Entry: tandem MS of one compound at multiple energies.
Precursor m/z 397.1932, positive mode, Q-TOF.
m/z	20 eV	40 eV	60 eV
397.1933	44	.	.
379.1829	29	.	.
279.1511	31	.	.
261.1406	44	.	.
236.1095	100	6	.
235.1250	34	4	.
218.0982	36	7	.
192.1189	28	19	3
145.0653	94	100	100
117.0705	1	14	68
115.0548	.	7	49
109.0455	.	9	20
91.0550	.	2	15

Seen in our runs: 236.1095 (C13H15FNO2+) tops the low-energy scan, 145.0653 (C10H9O+) tops the high-energy scan.
- Which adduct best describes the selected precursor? [M+H]+
- Molecular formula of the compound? C23H25FN2O3
- Assigned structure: CC(NC(=O)N1CCC(O)(Cc2ccc(F)cc2)CC1)c1cc2ccccc2o1
- Compound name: N-[(1R)-1-(1-benzofuran-2-yl)ethyl]-4-[(4-fluorophenyl)methyl]-4-hydroxypiperidine-1-carboxamide
